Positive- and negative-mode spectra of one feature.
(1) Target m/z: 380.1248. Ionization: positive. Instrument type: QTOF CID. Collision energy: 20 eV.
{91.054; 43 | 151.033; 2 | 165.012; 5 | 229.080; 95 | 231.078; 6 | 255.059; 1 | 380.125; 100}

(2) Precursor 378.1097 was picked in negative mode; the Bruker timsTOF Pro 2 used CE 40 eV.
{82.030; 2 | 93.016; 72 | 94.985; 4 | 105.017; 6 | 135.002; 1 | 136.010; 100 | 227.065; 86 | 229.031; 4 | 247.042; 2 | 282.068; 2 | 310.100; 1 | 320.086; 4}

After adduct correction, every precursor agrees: 379.1175 from 380.1248 as [M+H]+, 379.1170 from 378.1097 as [M-H]-.
Question: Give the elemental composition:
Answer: C18H19F2N3O2S
Question: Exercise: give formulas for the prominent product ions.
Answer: from the [M-H]- precursor, 320.086 C18H14N3OS-; 136.010 C6H4N2S-; 105.017 C4H3F2O-; 93.016 C3H3F2O-
Question: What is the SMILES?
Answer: Cc1nn(Cc2ccccc2)c2sc(C(=O)NCCC(O)C(F)F)cc12
